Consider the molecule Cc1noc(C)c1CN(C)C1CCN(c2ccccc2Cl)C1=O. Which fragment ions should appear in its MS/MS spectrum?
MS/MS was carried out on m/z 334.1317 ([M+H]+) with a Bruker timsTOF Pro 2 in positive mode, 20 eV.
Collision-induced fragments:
{225.0796, 100} <C11H14ClN2O+>;{110.0612, 45} <C6H8NO+>;{237.0794, 19} <C12H14ClN2O+>;
{223.0644, 7} <C11H12ClN2O+>;{197.0850, 6} <C10H14ClN2+>;{140.0269, 4} <C7H7ClN+>;
{334.1314, 2} <C17H21ClN3O2+>
CCS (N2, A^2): 178.8
